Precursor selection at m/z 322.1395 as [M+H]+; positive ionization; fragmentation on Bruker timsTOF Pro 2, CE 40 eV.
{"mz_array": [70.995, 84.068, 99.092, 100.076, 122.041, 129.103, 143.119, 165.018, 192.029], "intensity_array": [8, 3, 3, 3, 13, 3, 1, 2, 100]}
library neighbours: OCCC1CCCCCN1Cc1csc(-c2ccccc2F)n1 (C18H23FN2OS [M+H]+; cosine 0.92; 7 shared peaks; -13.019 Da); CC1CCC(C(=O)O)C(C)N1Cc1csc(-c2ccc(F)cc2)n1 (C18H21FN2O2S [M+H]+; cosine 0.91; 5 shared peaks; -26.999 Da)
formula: C16H20FN3OS
groups: alcohol, tertiary amine, benzene ring, piperazine, thiazole, aryl fluoride
smiles: n1c(CN2CCN(CCO)CC2)csc1-c1ccccc1F
